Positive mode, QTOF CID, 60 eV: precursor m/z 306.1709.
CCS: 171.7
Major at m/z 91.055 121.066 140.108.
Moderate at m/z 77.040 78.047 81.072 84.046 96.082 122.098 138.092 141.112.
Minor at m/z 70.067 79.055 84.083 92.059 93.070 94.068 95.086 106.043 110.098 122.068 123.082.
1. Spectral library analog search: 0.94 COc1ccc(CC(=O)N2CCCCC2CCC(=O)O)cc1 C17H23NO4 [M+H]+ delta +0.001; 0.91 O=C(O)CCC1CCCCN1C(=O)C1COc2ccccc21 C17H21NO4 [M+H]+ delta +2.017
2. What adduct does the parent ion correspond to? [M+H]+
3. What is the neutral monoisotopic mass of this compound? 305.1627
4. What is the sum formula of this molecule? C17H23NO4
5. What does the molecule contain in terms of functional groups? carboxylic acid; amide; methoxy; benzene ring; piperidine
6. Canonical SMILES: COc1cccc(CC(=O)N2CCCCC2CCC(=O)O)c1
